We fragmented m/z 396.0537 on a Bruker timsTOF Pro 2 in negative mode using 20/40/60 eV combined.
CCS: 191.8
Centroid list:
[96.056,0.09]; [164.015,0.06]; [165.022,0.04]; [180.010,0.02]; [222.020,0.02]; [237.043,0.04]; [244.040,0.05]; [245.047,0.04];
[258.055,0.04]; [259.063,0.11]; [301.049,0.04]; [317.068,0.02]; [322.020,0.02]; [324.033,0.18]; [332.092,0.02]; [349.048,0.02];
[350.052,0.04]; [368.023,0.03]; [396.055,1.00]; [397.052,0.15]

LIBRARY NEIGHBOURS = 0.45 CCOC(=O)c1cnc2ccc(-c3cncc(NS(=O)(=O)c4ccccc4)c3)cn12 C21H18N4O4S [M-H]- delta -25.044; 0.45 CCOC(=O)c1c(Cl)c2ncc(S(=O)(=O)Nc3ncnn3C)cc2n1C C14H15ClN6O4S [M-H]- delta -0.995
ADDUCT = [M-H]-
CANDIDATE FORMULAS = C19H10F3N5S (+0.2 ppm), C15H16ClN5O4S (-0.4 ppm), C10H14Cl2F5N7 (+0.5 ppm), C11H26Cl2N3O2PS2 (+7.2 ppm), C11H22Cl2FN3O5S (-7.9 ppm); 195 CHNOPSFCl formulas within 10 ppm
FORMULA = C15H16ClN5O4S
PRECURSOR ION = C15H15ClN5O4S-
FRAGMENTS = 350.052 C14H13ClN5O2S-, 324.033 C12H11ClN5O2S-, 165.022 C8H6ClN2-, 96.056 C4H6N3-
NEUTRAL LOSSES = CH2O2 (formic acid (or H2O + CO)) to 350.052
SMILES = CCOC(=O)c1c(Cl)c2ncc(S(=O)(=O)Nc3ccnn3C)cc2n1C
